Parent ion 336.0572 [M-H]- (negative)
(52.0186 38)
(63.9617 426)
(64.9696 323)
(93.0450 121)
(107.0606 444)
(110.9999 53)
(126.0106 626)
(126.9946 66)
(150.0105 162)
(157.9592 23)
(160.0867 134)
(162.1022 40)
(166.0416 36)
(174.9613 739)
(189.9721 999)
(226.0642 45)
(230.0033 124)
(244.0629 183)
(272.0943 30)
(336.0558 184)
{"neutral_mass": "337.0652", "candidate_formulas": "C9H17F2NO8S (+0.5 ppm), C8H15F3N3O6P (-1.7 ppm), C16H8F5N3 (+1.9 ppm), C15H16ClN3O2S (-2.1 ppm); 48 CHNOPSFCl formulas within 5 ppm", "formula": "C15H16ClN3O2S", "precursor_ion": "C15H15ClN3O2S-", "fragments": "189.9721 C6H5ClNO2S-, 162.1022 C9H12N3-, 160.0867 C9H10N3-, 110.9999 C6H4Cl-, 107.0606 C6H7N2-, 93.0450 C5H5N2-, 64.9696 HO2S-, 63.9617 O2S-", "smiles": "N1(c2ccccn2)CCC(NS(=O)(=O)c2cccc(Cl)c2)C1", "instrument": "Orbitrap ID-X", "collision_energy": "45% (normalized)"}
